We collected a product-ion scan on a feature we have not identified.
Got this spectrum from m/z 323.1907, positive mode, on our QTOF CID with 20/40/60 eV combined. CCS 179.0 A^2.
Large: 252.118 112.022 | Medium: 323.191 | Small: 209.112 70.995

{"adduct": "[M+H]+", "neutral_mass": "322.1827", "precursor_ion": "C16H27N4OS+", "fragments": "252.118 C12H18N3OS+, 112.022 C5H6NS+", "formula": "C16H26N4OS", "rdbe": "6", "groups": "tertiary amine; urea; piperidine; thiazole", "smiles": "C=C(C)CNC(=O)NCC1CCN(Cc2csc(C)n2)CC1"}
